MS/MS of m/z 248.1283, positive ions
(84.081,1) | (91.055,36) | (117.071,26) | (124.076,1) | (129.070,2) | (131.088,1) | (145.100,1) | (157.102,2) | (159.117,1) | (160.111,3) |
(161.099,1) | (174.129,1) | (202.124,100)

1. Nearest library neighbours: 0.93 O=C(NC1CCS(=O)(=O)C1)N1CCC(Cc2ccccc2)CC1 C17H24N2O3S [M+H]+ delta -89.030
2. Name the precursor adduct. [M+H]+
3. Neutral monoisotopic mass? 247.1208
4. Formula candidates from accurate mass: C14H17NO3 (+0.7 ppm), C12H19F2NS (+1.6 ppm), C7H17N7OS (-2.0 ppm), C8H18N5O2P (+4.9 ppm), C7H14FN7O2 (+7.0 ppm); 9 CHNOPSFCl formulas within 10 ppm
5. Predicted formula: C14H17NO3
6. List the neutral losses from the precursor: CH2O2 (formic acid (or H2O + CO)) to 202.124
7. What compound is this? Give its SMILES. O=C(O)C(=O)N1CCC(Cc2ccccc2)CC1
8. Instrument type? Bruker timsTOF Pro 2
9. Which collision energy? 20 eV
10. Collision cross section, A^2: 160.9
